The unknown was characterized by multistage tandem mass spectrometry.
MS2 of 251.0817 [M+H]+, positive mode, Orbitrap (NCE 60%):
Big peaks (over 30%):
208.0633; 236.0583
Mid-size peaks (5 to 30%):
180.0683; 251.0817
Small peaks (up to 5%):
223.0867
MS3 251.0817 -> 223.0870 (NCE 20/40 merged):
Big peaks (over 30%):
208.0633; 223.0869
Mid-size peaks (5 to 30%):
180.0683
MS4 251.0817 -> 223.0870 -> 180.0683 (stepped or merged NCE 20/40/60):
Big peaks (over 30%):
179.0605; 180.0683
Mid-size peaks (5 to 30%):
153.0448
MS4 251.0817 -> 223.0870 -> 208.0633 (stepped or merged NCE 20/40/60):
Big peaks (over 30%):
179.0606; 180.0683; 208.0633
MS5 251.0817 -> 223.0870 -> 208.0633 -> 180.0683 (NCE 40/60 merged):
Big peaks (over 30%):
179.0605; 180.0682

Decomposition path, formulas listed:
C15H11N2O2+ -(CO)-> C14H11N2O+ -(C2H3O)-> C12H8N2+
C15H11N2O2+ -(CO)-> C14H11N2O+ -(CH3)-> C13H8N2O+ -(CO)-> C12H8N2+
1. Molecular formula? C15H10N2O2
2. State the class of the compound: Alkaloids and derivatives / Indolonaphthyridine alkaloids
3. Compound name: 9-Methoxycanthin-6-one
4. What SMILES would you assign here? COc1ccc2c3ccnc4ccc(=O)n(c2c1)c43
5. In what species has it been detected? Eurycoma longifolia, Simaba orinocensis, Eurycoma harmandiana
